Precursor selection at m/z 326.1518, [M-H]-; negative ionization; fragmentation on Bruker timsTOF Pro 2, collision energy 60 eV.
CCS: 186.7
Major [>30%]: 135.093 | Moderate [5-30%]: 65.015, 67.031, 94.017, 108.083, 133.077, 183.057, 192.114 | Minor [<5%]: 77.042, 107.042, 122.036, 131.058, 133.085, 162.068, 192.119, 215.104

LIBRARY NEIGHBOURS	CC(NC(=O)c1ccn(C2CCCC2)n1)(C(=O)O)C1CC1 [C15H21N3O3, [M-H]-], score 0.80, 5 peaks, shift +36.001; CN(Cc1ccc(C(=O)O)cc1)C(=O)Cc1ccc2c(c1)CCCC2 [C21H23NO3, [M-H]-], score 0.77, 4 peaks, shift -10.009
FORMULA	C18H21N3O3
PRECURSOR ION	C18H20N3O3-
SMILES	c1cc(CN(C)C(=O)c2ccn(C3CCCC3)n2)ccc1C(=O)O
